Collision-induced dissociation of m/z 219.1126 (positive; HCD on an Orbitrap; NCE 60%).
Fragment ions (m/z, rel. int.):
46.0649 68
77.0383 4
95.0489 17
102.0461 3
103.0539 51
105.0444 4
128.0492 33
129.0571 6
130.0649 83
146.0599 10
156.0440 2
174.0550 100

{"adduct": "[M+H]+", "formula": "C12H14N2O2", "smiles": "CN(C)Cc1c[nH]c2ccc(C(=O)O)cc12", "name": "3-[(dimethylamino)methyl]-1H-indole-5-carboxylic acid"}
